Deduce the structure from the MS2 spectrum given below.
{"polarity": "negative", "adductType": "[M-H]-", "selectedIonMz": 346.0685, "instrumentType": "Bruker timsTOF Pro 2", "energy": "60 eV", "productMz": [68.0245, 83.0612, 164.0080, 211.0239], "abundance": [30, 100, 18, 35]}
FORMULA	C13H13ClF3N5O
SMILES	CC(C)n1ncnc1CNC(=O)c1ncc(C(F)(F)F)cc1Cl
